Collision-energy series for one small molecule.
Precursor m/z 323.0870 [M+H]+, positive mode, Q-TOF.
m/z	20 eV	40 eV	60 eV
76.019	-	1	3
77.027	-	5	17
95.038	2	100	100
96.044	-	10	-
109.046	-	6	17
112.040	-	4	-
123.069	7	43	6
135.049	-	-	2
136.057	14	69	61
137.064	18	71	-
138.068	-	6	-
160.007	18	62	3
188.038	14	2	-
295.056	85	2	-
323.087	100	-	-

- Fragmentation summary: 295.056 C13H12FN2O3S+, 188.038 C7H10NO3S+, 160.007 C5H6NO3S+, 136.057 C8H7FN+, 109.046 C7H6F+
- Which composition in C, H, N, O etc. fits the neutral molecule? C15H15FN2O3S
- What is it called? 1-[(6-ethoxypyridin-3-yl)sulfonyl]-6-fluoro-2,3-dihydro-1H-indole
- Which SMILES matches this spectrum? c1c(F)ccc2c1N(S(=O)(=O)c1ccc(OCC)nc1)CC2
